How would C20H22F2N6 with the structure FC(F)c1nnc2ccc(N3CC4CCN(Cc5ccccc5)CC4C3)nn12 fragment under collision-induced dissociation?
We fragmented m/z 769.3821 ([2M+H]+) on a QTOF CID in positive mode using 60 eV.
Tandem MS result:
91.0541 = 0.13 [C7H7+]; 240.1498 = 0.08; 385.1947 = 1.00 [C20H23F2N6+]
Collision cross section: 273.0
